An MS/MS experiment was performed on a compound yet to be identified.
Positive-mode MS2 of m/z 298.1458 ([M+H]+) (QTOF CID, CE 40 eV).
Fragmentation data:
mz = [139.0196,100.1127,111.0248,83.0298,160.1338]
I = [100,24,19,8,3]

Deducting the [M+H]+ adduct from the precursor gives 298.1458 - 1.0073 = 297.1385 Da.
Mass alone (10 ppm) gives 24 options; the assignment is C15H20FNO4, error +3.0 ppm, RDBE 6.
Fragment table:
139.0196 C7H4FO2+, loss of C8H17NO2
111.0248 C6H4FO+, loss of C9H17NO3
100.1127 C6H14N+, loss of C9H7FO4
83.0298 C5H4F+, loss of C10H17NO4
Product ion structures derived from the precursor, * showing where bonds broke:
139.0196 *C(=O)c1ccc(O)c(F)c1
111.0248 *c1ccc(O)c(F)c1
100.1127 *C(CC(C)C)N(*)C
Result: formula C15H20FNO4, SMILES COC(=O)C(CC(C)C)N(C)C(=O)c1ccc(O)c(F)c1
